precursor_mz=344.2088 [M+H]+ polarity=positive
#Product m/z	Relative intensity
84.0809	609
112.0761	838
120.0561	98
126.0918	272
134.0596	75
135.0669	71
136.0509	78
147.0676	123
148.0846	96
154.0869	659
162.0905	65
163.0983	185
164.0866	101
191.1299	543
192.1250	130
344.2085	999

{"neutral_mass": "343.2008", "formula": "C18H25N5O2", "fragments": "191.1299 C10H15N4+; 163.0983 C8H11N4+; 136.0509 C6H6N3O+; 126.0918 C7H12NO+; 120.0561 C6H6N3+; 112.0761 C6H10NO+; 84.0809 C5H10N+", "diagnostic_ions": "84.0809 = tetrahydropyridinium (piperidine type)", "smiles": "CCN(CC)c1ccc(-c2noc(C3CCCN(C(C)=O)C3)n2)cn1", "instrument": "Bruker timsTOF Pro 2", "collision_energy": "stepped 20/40/60 eV", "ccs": "189.9"}
